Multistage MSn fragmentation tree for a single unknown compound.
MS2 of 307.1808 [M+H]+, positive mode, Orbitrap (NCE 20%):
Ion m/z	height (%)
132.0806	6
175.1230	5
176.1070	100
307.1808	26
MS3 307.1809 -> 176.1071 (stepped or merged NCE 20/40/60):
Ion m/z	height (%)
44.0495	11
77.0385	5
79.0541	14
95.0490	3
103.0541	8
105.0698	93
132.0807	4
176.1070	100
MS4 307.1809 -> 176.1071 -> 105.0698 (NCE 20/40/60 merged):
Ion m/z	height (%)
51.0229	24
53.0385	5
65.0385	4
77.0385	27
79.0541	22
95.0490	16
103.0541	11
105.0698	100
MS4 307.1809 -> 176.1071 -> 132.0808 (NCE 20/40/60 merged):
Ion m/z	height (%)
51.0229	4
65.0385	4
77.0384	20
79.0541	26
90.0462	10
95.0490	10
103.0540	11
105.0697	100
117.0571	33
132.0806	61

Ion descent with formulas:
C20H23N2O+ -(C9H9N)-> C11H14NO+ -(C3H5NO)-> C8H9+
C20H23N2O+ -(C9H9N)-> C11H14NO+ -(C2H4O)-> C9H10N+
FORMULA: C20H22N2O
SMILES: Cc1cccc(CC(=O)NCCn2c(C)cc3ccccc32)c1
